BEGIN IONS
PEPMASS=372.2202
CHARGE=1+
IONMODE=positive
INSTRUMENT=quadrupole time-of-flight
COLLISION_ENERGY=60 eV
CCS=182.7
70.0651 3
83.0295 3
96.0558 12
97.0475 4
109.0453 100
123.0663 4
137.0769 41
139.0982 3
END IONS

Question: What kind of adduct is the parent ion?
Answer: [M+H]+
Question: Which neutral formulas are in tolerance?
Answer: C20H26FN5O (+2.1 ppm), C19H30FNO5 (+5.7 ppm), C16H35Cl2N3O2 (+6.2 ppm), C15H35ClN3O3P (+6.6 ppm), C10H30N9O4P (-7.8 ppm); 40 CHNOPSFCl formulas within 10 ppm
Question: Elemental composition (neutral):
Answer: C20H26FN5O
Question: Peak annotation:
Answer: 137.0769 C9H10F+; 123.0663 C5H7N4+; 109.0453 C7H6F+; 96.0558 C4H6N3+; 70.0651 C4H8N+
Question: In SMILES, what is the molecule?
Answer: CN(Cc1nccc(N)n1)C1CCN(C(=O)C(C)(C)c2cccc(F)c2)C1
